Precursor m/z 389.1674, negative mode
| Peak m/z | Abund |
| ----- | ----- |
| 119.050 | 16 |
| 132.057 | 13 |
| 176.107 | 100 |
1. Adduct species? [M-H]-
2. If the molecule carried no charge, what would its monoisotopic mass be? 390.1755
3. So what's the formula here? C21H24F2N2O3
4. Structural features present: phenol, urea, benzene ring, piperidine
5. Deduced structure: CC(NC(=O)N1CCC(c2ccc(O)cc2)CC1)c1cccc(OC(F)F)c1
6. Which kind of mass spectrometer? Orbitrap ID-X
7. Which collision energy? NCE 60%
